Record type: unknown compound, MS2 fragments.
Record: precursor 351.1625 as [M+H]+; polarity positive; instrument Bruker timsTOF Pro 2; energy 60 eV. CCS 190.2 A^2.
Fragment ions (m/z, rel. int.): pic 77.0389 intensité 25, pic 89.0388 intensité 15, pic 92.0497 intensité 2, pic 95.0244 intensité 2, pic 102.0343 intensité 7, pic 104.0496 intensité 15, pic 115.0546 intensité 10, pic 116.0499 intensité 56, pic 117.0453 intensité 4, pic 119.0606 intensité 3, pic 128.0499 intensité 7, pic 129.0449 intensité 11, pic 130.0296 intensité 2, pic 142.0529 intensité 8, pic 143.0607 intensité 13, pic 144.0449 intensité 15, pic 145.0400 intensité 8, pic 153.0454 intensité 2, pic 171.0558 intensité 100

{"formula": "C20H19FN4O", "smiles": "O=C(c1cnn(-c2ccccc2)c1)N1CCN(c2ccccc2F)CC1"}
